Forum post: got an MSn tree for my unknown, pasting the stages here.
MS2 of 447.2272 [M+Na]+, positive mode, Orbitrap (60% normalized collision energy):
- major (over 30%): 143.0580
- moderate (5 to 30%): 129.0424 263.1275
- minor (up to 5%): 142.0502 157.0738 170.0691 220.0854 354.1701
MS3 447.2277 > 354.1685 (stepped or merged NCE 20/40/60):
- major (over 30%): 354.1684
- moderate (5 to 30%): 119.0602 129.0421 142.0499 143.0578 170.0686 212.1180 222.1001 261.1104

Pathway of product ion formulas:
C26H28N6Na+ -(C6H7N)-> C20H21N5Na+
Write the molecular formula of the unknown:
C26H28N6
What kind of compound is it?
Pyridines and derivatives / 2-pyridylmethylamines
Candidate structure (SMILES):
c1ccc(CN(CCN(Cc2ccccn2)Cc2ccccn2)Cc2ccccn2)nc1
Q: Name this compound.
TPEN
